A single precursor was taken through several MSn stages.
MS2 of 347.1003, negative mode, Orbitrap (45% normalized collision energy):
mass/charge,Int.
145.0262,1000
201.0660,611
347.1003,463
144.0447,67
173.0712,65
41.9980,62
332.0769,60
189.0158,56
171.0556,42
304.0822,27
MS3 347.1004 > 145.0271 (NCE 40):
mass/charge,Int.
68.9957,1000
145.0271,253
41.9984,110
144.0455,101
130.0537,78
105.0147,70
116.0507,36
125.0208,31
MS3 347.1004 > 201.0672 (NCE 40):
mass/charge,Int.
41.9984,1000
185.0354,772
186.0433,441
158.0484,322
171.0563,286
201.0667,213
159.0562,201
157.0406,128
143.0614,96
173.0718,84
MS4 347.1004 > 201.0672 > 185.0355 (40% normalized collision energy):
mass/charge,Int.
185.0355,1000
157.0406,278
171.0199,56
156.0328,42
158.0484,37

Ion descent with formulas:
C18H14F3N2O2- -(C11H10N2O2)-> C7H4F3-
C18H14F3N2O2- -(C7H5F3)-> C11H9N2O2- -(CH4)-> C10H5N2O2-
ADDUCT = [M-H]-
FORMULA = C18H15F3N2O2
SMILES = CN1C(=O)CCc2cc(NC(=O)c3ccc(C(F)(F)F)cc3)ccc21
NAME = N-(1-methyl-2-oxo-1,2,3,4-tetrahydroquinolin-6-yl)-4-(trifluoromethyl)benzamide
